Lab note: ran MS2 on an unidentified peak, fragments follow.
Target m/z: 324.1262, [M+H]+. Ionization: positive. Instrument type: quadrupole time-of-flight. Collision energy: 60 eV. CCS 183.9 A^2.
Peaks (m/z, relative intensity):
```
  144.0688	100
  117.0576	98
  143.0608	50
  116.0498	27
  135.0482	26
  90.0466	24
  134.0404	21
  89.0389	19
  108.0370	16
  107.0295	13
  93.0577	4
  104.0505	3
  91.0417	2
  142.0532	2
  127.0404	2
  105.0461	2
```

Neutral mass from [M+H]+: 324.1262 - 1.0073 = 323.1189 Da.
Elemental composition C17H14FN5O (+2.1 ppm, RDBE 13), picked from 44 formulas within 10 ppm.
Can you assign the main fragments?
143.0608 C9H7N2+, loss of C8H8FN3O
135.0482 C8H6FN+, loss of C9H9N4O
134.0404 C8H5FN+, loss of C9H10N4O
116.0498 C8H6N+, loss of C9H9FN4O
89.0389 C7H5+, loss of C10H10FN5O
Here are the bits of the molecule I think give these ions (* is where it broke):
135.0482 *Cc1cc(F)ccc1C#N
134.0404 *Cc1cc(F)ccc1C#N
116.0498 *Cc1cc(*)ccc1C#N
It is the C17H14FN5O compound drawn as N#Cc1ccc(F)cc1CNc1ccc(-n2cc(CO)nn2)cc1.
